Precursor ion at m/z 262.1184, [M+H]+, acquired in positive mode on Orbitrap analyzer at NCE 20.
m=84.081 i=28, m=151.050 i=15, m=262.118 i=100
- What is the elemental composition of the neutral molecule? C13H15N3O3
- Main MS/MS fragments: 151.050 C7H7N2O2+; 84.081 C5H10N+
- SMILES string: COc1ncccc1N1C(=O)N2CCCC2(C)C1=O
